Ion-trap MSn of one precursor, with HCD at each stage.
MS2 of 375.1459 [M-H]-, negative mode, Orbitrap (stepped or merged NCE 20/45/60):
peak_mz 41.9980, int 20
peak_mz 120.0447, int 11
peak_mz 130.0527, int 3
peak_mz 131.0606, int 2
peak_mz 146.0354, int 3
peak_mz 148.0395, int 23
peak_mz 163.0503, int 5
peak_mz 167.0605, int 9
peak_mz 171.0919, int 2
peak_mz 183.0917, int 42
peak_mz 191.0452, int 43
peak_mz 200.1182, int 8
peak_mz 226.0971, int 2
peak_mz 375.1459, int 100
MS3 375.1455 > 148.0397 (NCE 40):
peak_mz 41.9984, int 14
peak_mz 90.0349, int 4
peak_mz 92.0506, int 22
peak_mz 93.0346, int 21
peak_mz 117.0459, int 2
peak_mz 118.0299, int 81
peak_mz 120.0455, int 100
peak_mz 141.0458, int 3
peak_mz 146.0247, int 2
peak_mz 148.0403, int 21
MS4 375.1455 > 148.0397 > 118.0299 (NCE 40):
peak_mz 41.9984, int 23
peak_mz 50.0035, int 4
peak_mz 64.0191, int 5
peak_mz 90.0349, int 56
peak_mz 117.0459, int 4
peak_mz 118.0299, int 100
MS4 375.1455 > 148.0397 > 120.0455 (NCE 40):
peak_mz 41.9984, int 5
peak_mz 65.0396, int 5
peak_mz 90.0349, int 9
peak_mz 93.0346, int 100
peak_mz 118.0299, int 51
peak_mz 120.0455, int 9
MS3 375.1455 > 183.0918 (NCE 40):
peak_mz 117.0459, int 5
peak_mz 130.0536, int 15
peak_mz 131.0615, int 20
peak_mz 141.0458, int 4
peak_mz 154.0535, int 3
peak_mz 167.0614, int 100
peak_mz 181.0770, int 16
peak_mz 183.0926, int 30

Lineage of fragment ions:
C21H19N4O3- -(C13H13N3O)-> C8H6NO2- -(CH2O)-> C7H4NO-
C21H19N4O3- -(C13H13N3O)-> C8H6NO2- -(CO)-> C7H6NO-
C21H19N4O3- -(C9H8N2O3)-> C12H11N2-
Neutral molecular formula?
C21H20N4O3
Report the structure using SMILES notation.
c12cc(C(=O)N3CCCCC3c3nc4ccccc4[nH]3)ccc1OCC(=O)N2
